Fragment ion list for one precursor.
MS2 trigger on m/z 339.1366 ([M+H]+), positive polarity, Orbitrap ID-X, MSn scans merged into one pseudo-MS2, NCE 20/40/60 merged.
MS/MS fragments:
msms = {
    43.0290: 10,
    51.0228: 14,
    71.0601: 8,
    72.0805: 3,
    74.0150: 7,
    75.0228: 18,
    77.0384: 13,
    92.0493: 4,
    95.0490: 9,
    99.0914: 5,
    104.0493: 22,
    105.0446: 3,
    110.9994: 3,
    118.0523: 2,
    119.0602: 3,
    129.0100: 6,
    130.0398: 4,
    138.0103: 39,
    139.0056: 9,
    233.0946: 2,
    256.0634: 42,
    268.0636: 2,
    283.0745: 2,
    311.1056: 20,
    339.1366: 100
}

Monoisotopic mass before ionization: 338.1298. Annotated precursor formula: C19H20ClN4+. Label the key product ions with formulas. 311.1056 C17H16ClN4+; 77.0384 C6H5+; 75.0228 C6H3+. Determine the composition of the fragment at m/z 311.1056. C17H16ClN4+. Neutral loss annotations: C2H4 (ethylene) to 311.1056. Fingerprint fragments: 77.0384 = phenyl. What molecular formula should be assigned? C19H19ClN4. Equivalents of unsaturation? 12. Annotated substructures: benzene ring, aryl chloride. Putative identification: N-[3-(4-chlorophenyl)-6-phenyl-1,2,4-triazin-5-yl]-N,N-diethylamine. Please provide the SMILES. CCN(CC)c1nc(-c2ccc(Cl)cc2)nnc1-c1ccccc1.
